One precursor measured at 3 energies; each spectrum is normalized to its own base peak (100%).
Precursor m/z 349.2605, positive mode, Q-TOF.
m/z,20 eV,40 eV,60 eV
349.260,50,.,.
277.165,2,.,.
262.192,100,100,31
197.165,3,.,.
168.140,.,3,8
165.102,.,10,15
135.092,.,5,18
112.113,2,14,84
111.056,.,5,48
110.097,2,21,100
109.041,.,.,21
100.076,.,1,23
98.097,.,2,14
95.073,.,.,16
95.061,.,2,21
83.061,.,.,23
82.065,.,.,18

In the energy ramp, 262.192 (C15H24N3O+) starts as the base peak and 110.097 (C7H12N+) ends as it.
1. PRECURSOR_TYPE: [M+H]+
2. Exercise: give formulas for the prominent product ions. 262.192 C15H24N3O+, 165.102 C9H13N2O+, 135.092 C8H11N2+, 112.113 C7H14N+, 111.056 C5H7N2O+, 110.097 C7H12N+, 109.041 C5H5N2O+, 100.076 C5H10NO+
3. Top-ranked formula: C19H32N4O2
4. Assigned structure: Cn1nccc1C1OCCC1CN1CCC(CN2CCOCC2)CC1
